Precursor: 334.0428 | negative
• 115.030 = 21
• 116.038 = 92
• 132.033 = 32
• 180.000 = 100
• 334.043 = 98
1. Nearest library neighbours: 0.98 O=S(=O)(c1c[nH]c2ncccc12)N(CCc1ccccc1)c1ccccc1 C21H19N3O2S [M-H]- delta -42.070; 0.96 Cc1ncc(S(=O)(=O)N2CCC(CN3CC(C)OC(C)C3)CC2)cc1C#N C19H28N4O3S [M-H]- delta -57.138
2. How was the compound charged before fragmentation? [M-H]-
3. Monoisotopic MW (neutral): 335.0495
4. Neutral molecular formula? C15H14ClN3O2S
5. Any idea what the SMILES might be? CCN(c1ccccc1Cl)S(=O)(=O)c1c[nH]c2ncccc12
6. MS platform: Bruker timsTOF Pro 2
7. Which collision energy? 20/40/60 eV combined
8. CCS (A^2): 168.1
